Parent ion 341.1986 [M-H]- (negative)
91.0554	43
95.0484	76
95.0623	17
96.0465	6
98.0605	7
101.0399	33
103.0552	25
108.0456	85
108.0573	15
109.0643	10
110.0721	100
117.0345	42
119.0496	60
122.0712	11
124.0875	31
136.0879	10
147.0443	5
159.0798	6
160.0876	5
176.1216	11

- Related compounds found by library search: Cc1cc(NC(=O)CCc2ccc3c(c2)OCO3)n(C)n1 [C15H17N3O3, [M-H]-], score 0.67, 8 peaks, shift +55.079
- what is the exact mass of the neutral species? 342.2056
- Candidate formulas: C19H26N4O2 (+0.9 ppm), C11H30N6O4S (+2.8 ppm), C14H32FN2O4P (-7.3 ppm); 33 CHNOPSFCl formulas within 10 ppm
- Top-ranked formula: C19H26N4O2
- How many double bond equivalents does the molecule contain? 9
- Name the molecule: (2S)-N-[1-(1,3-dimethyl-1H-pyrazol-5-yl)piperidin-3-yl]-2-hydroxy-3-phenylpropanamide
- Canonical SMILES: Cc1cc(N2CCCC(NC(=O)C(O)Cc3ccccc3)C2)n(C)n1
- MS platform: Bruker timsTOF Pro 2
- Which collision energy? 60 eV
- CCS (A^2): 190.9
